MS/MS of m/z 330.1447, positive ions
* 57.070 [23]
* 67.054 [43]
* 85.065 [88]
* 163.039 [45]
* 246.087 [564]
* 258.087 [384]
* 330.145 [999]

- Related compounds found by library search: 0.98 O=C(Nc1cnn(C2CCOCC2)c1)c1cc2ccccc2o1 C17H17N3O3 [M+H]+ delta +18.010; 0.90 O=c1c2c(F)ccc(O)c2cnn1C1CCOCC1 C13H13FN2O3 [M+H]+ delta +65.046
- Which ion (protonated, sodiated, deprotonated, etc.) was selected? [M+H]+
- Formula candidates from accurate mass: C17H19N3O4 (-0.4 ppm), C11H25Cl2N5O2 (-3.4 ppm), C18H20FN3S (+3.7 ppm), C14H20FN3O5 (-3.9 ppm); 24 CHNOPSFCl formulas within 5 ppm
- Assigned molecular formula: C17H19N3O4
- Key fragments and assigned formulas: 258.087 C13H12N3O3+; 246.087 C12H12N3O3+; 85.065 C5H9O+
- Structure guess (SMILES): O=C(OC)c1ccc(C(=O)Nc2cnn(C3CCOCC3)c2)cc1
- Instrument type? Orbitrap ID-X
- Energy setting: NCE 20
